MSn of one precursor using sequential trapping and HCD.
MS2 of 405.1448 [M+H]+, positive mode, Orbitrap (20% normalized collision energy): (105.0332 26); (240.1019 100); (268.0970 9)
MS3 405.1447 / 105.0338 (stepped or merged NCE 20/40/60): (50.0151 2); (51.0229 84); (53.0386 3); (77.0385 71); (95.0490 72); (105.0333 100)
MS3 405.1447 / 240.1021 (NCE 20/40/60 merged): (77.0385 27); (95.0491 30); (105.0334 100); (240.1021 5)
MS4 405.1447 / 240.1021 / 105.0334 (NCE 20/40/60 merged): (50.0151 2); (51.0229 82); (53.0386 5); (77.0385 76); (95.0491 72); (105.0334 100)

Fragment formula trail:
C23H21N2O5+, minus C16H16N2O4 gives C7H5O+
C23H21N2O5+, minus C8H7NO3 gives C15H14NO2+, minus C8H9NO gives C7H5O+
Formula	C23H20N2O5
Class	Amino acids, peptides, and analogues
Name	bentiromide
Smiles	O=C(O)c1ccc(NC(=O)C(Cc2ccc(O)cc2)NC(=O)c2ccccc2)cc1
